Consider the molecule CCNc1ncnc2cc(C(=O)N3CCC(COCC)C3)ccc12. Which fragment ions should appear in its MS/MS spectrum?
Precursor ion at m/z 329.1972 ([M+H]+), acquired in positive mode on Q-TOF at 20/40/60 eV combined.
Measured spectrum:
#Peak m/z|INTENSITY|assignment
117.0454|10|
144.0565|7|C8H6N3+
145.0695|7|
155.0610|3|C10H7N2+
157.0647|3|
172.0718|18|
173.0953|11|
200.0831|33|C11H10N3O+
202.0985|3|C11H12N3O+
229.1091|4|C12H13N4O+
329.1983|100|C18H25N4O2+
